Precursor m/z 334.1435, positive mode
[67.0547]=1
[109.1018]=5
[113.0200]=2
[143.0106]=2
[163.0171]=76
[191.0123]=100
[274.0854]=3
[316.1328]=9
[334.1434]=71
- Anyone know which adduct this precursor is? [M+H]+
- What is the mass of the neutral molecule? 333.1352
- Proposed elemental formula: C16H19F4NO2
- Any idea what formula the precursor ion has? C16H20F4NO2+
- Compute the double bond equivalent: 6
- Report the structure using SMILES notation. CC(C)C1(CO)CCN(C(=O)c2cc(F)cc(C(F)(F)F)c2)C1
- Give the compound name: {1-[3-fluoro-5-(trifluoromethyl)benzoyl]-3-(propan-2-yl)pyrrolidin-3-yl}methanol
- Instrument: Bruker timsTOF Pro 2
- Which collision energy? 20/40/60 eV combined
- CCS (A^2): 173.3
